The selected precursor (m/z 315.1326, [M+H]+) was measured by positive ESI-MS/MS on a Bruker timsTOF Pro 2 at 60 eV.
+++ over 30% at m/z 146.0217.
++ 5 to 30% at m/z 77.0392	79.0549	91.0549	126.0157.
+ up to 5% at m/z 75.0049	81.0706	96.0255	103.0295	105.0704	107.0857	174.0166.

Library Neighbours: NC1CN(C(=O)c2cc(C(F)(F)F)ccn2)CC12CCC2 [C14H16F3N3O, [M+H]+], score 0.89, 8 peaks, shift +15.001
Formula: C15H17F3N2O2
Smiles: FC(F)(F)c1cccnc1C(=O)N1CCC(O)C12CCCC2
